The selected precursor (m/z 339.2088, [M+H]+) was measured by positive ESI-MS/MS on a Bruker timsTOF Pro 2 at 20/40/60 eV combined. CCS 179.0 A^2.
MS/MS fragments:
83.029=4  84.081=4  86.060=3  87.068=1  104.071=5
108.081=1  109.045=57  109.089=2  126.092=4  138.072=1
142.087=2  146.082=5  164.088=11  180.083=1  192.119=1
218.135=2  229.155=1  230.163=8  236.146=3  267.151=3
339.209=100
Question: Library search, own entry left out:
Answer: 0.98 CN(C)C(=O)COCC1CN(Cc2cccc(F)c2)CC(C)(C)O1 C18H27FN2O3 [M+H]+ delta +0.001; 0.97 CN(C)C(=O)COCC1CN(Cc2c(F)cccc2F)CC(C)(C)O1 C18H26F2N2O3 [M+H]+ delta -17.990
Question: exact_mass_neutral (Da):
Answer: 338.2006
Question: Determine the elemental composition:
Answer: C18H27FN2O3
Question: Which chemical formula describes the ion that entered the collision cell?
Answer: C18H28FN2O3+
Question: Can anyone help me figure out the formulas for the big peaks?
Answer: 230.163 C11H22N2O3+, 164.088 C10H11FN+, 146.082 C6H12NO3+, 126.092 C7H12NO+, 109.045 C7H6F+, 104.071 C4H10NO2+, 86.060 C4H8NO+, 84.081 C5H10N+
Question: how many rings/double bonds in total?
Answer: 6
Question: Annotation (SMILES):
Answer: CN(C)C(=O)COCC1CN(Cc2ccccc2F)CC(C)(C)O1
